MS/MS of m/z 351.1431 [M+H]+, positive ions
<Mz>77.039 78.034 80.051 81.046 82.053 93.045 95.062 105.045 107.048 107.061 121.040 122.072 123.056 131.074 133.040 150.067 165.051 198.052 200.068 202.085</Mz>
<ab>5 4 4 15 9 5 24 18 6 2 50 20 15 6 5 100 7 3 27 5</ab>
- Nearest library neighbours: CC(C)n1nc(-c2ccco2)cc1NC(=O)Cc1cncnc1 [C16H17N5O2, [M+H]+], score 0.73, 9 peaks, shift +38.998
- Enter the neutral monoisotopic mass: 350.1354
- Candidate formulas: C17H17F3N4O (+1.1 ppm), C9H24FN4O7P (-2.4 ppm), C10H23FN2O10 (+6.1 ppm); 75 CHNOPSFCl formulas within 10 ppm
- Molecular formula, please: C17H17F3N4O
- Which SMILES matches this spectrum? C1Cc2n[nH]c(C(=O)N3CCc4cc(C(F)(F)F)ccc4C3)c2CN1
- Instrument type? Bruker timsTOF Pro 2
- Collision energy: 60 eV
- Collision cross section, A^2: 206.9
